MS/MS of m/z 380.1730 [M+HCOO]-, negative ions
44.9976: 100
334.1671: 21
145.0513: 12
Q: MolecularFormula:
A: C19H21N5O
Q: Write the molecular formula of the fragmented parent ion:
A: C20H22N5O3-
Q: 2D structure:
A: CCC(C(=O)NCCn1ccc(-c2cnccn2)n1)c1ccccc1
Q: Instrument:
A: Orbitrap ID-X
Q: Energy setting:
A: NCE 20
